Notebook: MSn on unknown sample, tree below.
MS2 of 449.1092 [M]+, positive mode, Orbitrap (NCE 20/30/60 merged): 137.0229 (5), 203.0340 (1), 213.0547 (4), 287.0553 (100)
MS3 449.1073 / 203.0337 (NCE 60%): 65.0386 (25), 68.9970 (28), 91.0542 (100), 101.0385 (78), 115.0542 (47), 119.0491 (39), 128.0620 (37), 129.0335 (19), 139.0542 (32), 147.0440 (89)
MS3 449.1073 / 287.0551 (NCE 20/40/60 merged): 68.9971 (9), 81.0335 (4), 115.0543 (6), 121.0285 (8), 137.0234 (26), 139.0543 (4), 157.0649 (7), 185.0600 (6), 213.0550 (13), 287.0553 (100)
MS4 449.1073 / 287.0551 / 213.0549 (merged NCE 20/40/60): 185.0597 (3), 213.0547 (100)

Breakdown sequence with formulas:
C21H21O11+, minus C10H14O7 gives C11H7O4+
C21H21O11+, minus C6H10O5 gives C15H11O6+
1. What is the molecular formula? C21H21O11+
2. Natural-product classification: Shikimates and Phenylpropanoids > Flavonoids > Anthocyanidins
3. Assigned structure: OCC1OC(Oc2cc3c(O)cc(O)cc3[o+]c2-c2ccc(O)c(O)c2)C(O)C(O)C1O
